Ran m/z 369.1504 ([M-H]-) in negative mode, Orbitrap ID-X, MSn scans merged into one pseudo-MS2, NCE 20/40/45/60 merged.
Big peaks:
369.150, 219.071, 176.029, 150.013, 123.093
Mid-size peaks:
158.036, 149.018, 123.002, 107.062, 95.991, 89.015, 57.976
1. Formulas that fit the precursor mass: C18H22N6OS (+0.3 ppm), C16H24FN4O3P (+1.8 ppm), C13H22F4N6S (+3.8 ppm), C17H26N2O5S (+3.9 ppm); 44 CHNOPSFCl formulas within 5 ppm
2. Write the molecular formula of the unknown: C18H22N6OS
3. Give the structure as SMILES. CC(C)(C)c1[nH]ncc1C(=O)N1CCN(c2ncnc3sccc23)CC1
